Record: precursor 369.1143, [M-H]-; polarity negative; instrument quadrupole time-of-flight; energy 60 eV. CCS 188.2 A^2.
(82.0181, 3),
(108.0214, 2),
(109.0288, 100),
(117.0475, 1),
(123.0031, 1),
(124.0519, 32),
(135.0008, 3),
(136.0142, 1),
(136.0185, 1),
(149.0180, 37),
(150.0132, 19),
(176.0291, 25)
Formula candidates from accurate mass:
C17H18N6O2S (+1.0 ppm), C9H22F3N4O6P (-3.6 ppm), C15H21F3O7 (-6.4 ppm), C18H27O2PS2 (+6.9 ppm); 122 CHNOPSFCl formulas within 10 ppm
Formula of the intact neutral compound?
C17H18N6O2S
In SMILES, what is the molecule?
COc1cc(NC(=O)C2CCCN(c3ncnc4sccc34)C2)ncn1
